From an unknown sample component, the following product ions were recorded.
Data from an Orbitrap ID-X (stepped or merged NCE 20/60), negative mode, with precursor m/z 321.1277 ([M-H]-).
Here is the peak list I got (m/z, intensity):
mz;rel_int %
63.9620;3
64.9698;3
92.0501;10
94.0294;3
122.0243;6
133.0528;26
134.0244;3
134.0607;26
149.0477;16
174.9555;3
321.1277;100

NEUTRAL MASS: 322.1351
PRECURSOR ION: C16H21N2O3S-
FRAGMENTS: 134.0607 C8H8NO-, 133.0528 C8H7NO-, 92.0501 C6H6N-
FORMULA: C16H22N2O3S
RDBE: 7
GROUPS: amide, sulfonamide, benzene ring
SMILES: C(NS(=O)(=O)c1ccc(NC(C)=O)cc1)C1CC2CCC1C2
